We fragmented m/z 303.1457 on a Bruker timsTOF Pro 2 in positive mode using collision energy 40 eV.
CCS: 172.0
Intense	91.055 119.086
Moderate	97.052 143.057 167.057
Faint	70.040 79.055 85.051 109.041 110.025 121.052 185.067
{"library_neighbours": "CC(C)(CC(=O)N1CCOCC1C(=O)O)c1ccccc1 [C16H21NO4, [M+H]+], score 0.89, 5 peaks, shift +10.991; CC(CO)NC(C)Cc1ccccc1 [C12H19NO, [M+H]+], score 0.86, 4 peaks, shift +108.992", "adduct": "[M+H]+", "formula": "C15H18N4O3", "fragments": "167.057 C6H7N4O2+; 143.057 C4H7N4O2+; 121.052 C5H5N4+; 119.086 C9H11+; 97.052 C3H5N4+; 79.055 C6H7+", "smiles": "CC(C)(CC(=O)Nc1ncn(CC(=O)O)n1)c1ccccc1", "name": "2-[3-(3-methyl-3-phenylbutanamido)-1H-1,2,4-triazol-1-yl]acetic acid"}
